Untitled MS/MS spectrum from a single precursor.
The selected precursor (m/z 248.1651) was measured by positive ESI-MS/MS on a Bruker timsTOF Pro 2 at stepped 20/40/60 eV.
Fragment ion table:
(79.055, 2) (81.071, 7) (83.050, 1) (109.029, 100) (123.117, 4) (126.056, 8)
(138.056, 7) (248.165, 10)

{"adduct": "[M+H-H2O]+", "formula": "C15H23NO3", "smiles": "Cc1occc1C(=O)NCC(C)(O)C1CCCCC1"}
